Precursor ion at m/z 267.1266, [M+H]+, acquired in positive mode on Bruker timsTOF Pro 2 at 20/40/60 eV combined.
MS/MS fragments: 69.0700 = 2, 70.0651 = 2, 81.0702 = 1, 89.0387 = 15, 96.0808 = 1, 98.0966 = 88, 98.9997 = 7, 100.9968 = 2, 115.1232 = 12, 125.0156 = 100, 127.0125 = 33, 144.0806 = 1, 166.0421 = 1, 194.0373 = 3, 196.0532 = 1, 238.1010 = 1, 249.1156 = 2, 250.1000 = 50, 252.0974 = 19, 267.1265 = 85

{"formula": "C14H19ClN2O", "smiles": "NCC1CCCN(C(=O)Cc2cccc(Cl)c2)C1"}
